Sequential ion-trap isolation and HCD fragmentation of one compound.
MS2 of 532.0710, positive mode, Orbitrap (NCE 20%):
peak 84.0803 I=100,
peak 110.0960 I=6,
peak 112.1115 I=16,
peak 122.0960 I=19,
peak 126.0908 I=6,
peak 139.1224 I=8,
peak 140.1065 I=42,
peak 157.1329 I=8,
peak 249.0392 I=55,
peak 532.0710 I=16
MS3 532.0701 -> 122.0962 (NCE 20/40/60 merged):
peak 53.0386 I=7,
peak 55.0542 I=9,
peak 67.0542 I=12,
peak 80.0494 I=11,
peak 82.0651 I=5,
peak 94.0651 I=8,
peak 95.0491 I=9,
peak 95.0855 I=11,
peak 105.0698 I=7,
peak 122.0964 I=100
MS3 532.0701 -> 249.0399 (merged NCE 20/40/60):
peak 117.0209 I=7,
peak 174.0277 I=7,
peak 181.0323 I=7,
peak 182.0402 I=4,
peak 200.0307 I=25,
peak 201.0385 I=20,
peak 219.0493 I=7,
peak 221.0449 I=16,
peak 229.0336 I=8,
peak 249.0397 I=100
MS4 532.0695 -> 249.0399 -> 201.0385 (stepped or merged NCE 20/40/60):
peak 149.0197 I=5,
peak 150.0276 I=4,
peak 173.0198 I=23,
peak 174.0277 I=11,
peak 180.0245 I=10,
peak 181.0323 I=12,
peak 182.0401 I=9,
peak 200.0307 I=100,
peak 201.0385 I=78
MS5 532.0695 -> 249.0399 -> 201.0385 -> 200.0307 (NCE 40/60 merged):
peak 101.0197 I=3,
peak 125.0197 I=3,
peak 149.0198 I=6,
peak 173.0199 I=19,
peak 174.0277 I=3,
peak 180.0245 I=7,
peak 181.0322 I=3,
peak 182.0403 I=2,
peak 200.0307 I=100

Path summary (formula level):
C21H22F3IN3O2+ -(C13H10F3IN2O2)-> C8H12N+
C21H22F3IN3O2+ -(C8H16IN2O)-> C13H6F3NO+ -(CHFO)-> C12H5F2N+ -(H)-> C12H4F2N+
{"adduct": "[M+H]+", "formula": "C21H21F3IN3O2", "name": "Cobimetinib", "smiles": "O=C(c1ccc(F)c(F)c1Nc1ccc(I)cc1F)N1CC(O)(C2CCCCN2)C1"}
